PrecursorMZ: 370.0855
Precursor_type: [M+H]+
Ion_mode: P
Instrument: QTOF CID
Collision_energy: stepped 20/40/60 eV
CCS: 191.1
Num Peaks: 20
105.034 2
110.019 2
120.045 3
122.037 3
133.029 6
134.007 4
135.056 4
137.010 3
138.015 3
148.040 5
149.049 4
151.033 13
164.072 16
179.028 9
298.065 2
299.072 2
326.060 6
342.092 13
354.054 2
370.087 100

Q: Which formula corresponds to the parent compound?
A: C18H15N3O4S
Q: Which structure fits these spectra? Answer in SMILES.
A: COc1ccc(-c2nc3sc(=Cc4ccc(C)o4)c(=O)n3n2)cc1OC
